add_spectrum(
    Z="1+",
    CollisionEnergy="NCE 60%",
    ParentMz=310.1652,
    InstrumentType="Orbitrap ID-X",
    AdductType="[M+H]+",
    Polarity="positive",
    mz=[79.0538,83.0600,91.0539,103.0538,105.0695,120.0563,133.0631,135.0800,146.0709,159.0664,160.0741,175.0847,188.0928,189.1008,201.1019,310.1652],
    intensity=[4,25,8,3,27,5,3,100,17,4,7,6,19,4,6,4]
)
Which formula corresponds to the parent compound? C17H19N5O. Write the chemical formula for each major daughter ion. 135.0800 C9H11O+; 105.0695 C8H9+; 83.0600 C4H7N2+. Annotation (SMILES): COc1cccc(CCNc2cc(-n3ccnc3C)ncn2)c1.
